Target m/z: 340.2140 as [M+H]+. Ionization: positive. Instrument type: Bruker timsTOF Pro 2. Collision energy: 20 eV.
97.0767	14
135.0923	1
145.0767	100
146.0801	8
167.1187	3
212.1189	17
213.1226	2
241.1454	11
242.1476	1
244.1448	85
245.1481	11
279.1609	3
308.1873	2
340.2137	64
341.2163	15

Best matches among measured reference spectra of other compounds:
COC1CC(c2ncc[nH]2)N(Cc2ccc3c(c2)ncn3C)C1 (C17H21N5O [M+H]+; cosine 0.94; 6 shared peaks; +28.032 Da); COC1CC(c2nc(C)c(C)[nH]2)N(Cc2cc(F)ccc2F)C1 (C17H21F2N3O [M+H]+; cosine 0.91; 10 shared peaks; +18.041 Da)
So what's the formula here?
C19H25N5O
Translate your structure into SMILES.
c12ccc(CN3CC(OC)CC3c3nc(C)c(C)[nH]3)cc1ncn2C
What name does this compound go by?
5-{[(2S,4R)-2-(4,5-dimethyl-1H-imidazol-2-yl)-4-methoxypyrrolidin-1-yl]methyl}-1-methyl-1H-1,3-benzodiazole
